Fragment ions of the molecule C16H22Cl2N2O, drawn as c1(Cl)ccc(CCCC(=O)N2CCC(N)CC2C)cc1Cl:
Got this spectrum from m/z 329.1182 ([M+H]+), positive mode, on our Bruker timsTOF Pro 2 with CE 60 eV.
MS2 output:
69.0701 / 46 (C5H9+)
70.0642 / 48 (C4H8N+)
98.0965 / 481 (C6H12N+)
99.0000 / 24
102.0471 / 25 (C8H6+)
123.0009 / 36 (C7H4Cl+)
124.0061 / 38 (C7H5Cl+)
124.0871 / 999 (C8H12O+)
158.9766 / 679 (C7H5Cl2+)
161.0148 / 25 (C10H6Cl+)
162.0241 / 210 (C10H7Cl+)
